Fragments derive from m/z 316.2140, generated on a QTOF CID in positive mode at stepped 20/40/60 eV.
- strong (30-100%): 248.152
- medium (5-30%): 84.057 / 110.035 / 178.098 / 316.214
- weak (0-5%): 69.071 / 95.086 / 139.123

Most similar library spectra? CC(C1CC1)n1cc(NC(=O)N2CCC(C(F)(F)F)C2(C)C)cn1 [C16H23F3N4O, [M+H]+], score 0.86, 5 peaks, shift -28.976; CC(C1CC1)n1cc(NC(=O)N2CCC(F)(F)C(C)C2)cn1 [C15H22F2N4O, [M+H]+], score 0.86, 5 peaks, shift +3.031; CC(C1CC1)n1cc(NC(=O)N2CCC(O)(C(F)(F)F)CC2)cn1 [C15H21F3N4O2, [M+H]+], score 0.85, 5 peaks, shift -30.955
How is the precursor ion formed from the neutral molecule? [M+H]+
Uncharged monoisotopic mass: 315.2059
Proposed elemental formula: C17H25N5O
Which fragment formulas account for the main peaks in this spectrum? 248.152 C12H18N5O+, 178.098 C9H12N3O+, 110.035 C4H4N3O+, 95.086 C7H11+, 84.057 C3H6N3+, 69.071 C5H9+
Neutral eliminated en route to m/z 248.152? C5H8
Assigned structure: CC(C1CC1)n1cc(NC(=O)NCC2CCC(C#N)CC2)cn1
Identify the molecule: 1-[(4-cyanocyclohexyl)methyl]-3-[1-(1-cyclopropylethyl)-1H-pyrazol-4-yl]urea
